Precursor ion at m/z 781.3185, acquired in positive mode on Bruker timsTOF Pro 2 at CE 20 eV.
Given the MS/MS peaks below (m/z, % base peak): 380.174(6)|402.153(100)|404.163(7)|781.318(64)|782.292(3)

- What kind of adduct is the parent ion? [2M+Na]+
- Best-fit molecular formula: C20H21N5O3
